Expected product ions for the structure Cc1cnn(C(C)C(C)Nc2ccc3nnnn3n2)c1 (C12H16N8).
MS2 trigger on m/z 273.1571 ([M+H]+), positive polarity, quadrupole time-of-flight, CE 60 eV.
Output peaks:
# ABUNDANT [> 30 %]
81.0451 [C4H5N2+]	83.0606 [C4H7N2+]
# LESS ABUNDANT [5–30 %]
80.0492 [C5H6N+]	93.0577 [C6H7N+]	94.0653 [C6H8N+]	95.0604 [C5H7N2+]	119.0604 [C7H7N2+]	120.0697 [C7H8N2+]
